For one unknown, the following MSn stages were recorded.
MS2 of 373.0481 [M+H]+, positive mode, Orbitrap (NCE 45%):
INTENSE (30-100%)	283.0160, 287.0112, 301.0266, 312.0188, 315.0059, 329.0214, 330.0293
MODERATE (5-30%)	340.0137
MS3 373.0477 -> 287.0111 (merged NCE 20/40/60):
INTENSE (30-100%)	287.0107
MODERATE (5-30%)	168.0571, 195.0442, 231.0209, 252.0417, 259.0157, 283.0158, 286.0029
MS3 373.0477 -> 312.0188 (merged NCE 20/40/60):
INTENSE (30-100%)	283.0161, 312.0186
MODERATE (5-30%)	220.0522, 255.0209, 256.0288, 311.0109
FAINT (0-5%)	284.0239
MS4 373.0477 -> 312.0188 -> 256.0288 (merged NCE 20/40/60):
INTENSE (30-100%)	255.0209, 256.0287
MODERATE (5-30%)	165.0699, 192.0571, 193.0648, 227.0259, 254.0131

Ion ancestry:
C19H14ClO6+ -(C4H6O2)-> C15H8ClO4+
C19H14ClO6+ -(C2H5O2)-> C17H9ClO4+ -(C2O2)-> C15H9ClO2+
FORMULA	C19H13ClO6
SMILES	COc1c(Cl)ccc2oc3cc4c(c(OC)c3c(=O)c12)C1C=COC1O4
NAME	Austocystin A
